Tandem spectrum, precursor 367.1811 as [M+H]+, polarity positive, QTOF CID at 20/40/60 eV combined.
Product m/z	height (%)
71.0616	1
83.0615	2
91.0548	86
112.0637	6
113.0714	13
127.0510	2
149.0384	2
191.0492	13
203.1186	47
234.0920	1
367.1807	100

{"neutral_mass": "366.1726", "fragments": "203.1186 C12H15N2O+; 113.0714 C5H9N2O+; 112.0637 C5H8N2O+; 91.0548 C7H7+", "diagnostic_ions": "91.0548 = benzyl/tropylium", "formula": "C17H26N4O3S", "smiles": "CS(=O)(=O)N1CCN(C(=O)N2CCN(Cc3ccccc3)CC2)CC1", "name": "1-(4-benzylpiperazine-1-carbonyl)-4-methanesulfonylpiperazine"}
